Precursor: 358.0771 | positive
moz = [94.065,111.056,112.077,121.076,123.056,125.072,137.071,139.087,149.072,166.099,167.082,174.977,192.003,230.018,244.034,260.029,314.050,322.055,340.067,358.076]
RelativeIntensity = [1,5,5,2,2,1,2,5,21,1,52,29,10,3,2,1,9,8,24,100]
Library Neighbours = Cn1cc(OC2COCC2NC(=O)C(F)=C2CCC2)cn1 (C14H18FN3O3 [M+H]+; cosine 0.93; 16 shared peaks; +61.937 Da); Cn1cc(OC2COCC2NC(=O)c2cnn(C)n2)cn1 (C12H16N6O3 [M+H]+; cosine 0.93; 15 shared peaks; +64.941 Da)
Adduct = [M+H]+
Formula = C15H14ClF2N3O3
Precursor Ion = C15H15ClF2N3O3+
Fragments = 340.067 C15H13ClF2N3O2+, 322.055 C15H11ClF2N3O+, 314.050 C13H11ClF2N3O2+, 230.018 C10H7ClF2NO+, 192.003 C7H5ClF2NO+, 174.977 C7H2ClF2O+
Smiles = Cn1cc(OC2COCC2NC(=O)c2cc(F)c(Cl)cc2F)cn1
Instrument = Bruker timsTOF Pro 2
Collision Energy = 20 eV
Ccs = 179.8
